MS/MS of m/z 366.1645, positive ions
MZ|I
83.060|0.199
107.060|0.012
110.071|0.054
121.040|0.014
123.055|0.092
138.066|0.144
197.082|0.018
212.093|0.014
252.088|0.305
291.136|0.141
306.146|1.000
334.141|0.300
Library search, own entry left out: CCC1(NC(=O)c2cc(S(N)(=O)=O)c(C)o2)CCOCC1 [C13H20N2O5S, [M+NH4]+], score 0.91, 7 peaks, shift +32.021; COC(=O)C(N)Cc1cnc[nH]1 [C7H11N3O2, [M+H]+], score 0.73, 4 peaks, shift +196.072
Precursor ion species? [M+Na]+
Identify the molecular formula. C16H21N7O2
Label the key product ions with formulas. 252.088 C13H10N5O+, 138.066 C6H8N3O+, 83.060 C4H7N2+
MS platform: Orbitrap ID-X
Collision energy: NCE 20%
